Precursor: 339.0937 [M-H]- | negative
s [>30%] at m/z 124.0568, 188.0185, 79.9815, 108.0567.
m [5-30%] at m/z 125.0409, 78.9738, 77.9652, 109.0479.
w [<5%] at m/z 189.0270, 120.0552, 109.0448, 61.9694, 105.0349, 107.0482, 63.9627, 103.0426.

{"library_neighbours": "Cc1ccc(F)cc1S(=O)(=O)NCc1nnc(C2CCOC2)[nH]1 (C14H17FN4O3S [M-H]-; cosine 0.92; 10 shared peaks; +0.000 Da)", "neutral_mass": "340.1005", "candidate_formulas": "C14H17FN4O3S (+1.3 ppm), C11H22Cl2N6S (+1.8 ppm), C17H16N4O2S (+4.6 ppm), C14H26ClO3PS (-5.6 ppm), C14H22F2O3S2 (+9.2 ppm); 88 CHNOPSFCl formulas within 10 ppm", "formula": "C14H17FN4O3S", "smiles": "Cc1ccc(F)cc1S(=O)(=O)NCC1CCOC1c1ncn[nH]1", "instrument": "Bruker timsTOF Pro 2", "collision_energy": "60 eV", "ccs": "171.7"}
